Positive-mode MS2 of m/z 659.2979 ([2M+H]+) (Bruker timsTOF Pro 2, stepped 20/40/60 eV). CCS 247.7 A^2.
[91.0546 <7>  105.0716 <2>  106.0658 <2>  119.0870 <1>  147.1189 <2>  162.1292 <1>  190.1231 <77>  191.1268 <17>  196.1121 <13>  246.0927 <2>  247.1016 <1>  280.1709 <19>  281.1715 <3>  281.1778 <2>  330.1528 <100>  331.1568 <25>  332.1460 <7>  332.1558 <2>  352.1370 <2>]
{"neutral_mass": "329.1449", "formula": "C19H23NO2S", "precursor_ion": "C38H47N2O4S2+", "diagnostic_ions": "91.0546 = benzyl/tropylium", "smiles": "CCC(C)C(=O)Nc1cccc(CS(=O)Cc2ccccc2)c1"}
